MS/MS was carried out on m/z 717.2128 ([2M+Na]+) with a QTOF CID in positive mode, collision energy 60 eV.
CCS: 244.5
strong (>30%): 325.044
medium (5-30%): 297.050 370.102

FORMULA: C14H19F2N3O3S
PRECURSOR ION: C28H38F4N6NaO6S2+
